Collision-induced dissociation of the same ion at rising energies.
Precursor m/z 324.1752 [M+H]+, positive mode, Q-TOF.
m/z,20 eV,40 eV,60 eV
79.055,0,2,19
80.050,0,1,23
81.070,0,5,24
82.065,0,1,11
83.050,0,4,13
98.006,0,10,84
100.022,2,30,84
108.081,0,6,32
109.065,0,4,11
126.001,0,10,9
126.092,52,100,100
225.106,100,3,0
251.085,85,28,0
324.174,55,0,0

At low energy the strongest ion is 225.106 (C11H17N2OS+), but at high energy 126.092 (C7H12NO+) outgrows it.
fragments	251.085 C12H15N2O2S+, 225.106 C11H17N2OS+, 126.092 C7H12NO+, 109.065 C7H9O+, 108.081 C7H10N+, 100.022 C4H6NS+, 98.006 C4H4NS+, 83.050 C5H7O+
formula	C16H25N3O2S
smiles	C1C(CC(=O)Nc2ccsc2)CCCN1C(=O)NCC(C)C
name	N-(2-methylpropyl)-3-{[(thiophen-3-yl)carbamoyl]methyl}piperidine-1-carboxamide
